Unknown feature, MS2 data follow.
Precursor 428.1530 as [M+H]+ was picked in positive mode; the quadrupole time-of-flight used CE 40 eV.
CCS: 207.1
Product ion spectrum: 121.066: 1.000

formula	C23H25NO5S
smiles	COc1ccc(CN(C(=O)Cc2coc3ccc(C)cc23)C2CCS(=O)(=O)C2)cc1
